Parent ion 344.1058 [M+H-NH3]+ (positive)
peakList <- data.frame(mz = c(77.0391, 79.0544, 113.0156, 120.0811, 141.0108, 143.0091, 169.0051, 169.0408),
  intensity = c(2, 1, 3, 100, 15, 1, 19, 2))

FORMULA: C19H21ClN2O3
FRAGMENTS: 169.0051 C8H6ClO2+; 141.0108 C7H6ClO+; 120.0811 C8H10N+; 113.0156 C6H6Cl+
RDBE: 10
SMILES: CCOc1c(Cl)cccc1CC(=O)NC(C)(C(N)=O)c1ccccc1
INSTRUMENT: Bruker timsTOF Pro 2
COLLISION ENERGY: 40 eV
